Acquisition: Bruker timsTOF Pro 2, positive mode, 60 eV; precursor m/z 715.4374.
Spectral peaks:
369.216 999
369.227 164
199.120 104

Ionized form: [2M+Na]+. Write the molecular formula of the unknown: C20H30N2O3. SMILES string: Oc1cccc(CN(CC(=O)N(CC)C2CC2)C2CCC(O)CC2)c1. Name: N-cyclopropyl-N-ethyl-2-[(4-hydroxycyclohexyl)[(3-hydroxyphenyl)methyl]amino]acetamide.
